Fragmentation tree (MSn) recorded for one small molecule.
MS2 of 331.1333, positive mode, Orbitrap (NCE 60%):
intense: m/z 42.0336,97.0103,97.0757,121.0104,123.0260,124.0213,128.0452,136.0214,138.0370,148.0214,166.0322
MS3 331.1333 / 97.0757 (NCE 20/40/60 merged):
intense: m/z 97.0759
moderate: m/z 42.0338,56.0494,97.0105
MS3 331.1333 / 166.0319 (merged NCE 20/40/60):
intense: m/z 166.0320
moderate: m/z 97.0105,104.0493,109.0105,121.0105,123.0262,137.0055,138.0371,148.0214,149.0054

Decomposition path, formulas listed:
C15H19N6OS+, minus C10H10N4OS gives C5H9N2+
- Ionized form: [M+H]+
- Molecular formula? C15H18N6OS
- Best-matching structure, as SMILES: n1nc(C(=O)NCC(c2cccs2)n2nc(C)cc2C)cn1C
